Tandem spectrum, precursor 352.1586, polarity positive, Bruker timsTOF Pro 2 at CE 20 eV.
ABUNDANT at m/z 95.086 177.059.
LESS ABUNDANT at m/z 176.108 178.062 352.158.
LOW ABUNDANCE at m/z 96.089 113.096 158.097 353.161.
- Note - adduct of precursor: [M+H]+
- Formulas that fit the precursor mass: C17H23FN3O2P (+0.4 ppm), C13H20F3N5O3 (-1.4 ppm), C18H25NO4S (+2.5 ppm), C9H24F3N7S2 (+7.6 ppm), C15H27Cl2N3O2 (+9.4 ppm); 54 CHNOPSFCl formulas within 10 ppm
- Anyone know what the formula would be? C18H25NO4S
- Any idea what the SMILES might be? O=S(=O)(CCC1CCCCO1)N1CCC2(C1)OCc1ccccc12
